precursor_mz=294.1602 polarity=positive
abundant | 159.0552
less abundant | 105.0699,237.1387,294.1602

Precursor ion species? [M+H]+
What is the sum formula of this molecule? C18H19N3O
Putative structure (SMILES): Cc1cccc(CN(C)C(=O)c2cnn3ccc(C)cc23)c1
MS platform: Orbitrap ID-X
CE: NCE 20%
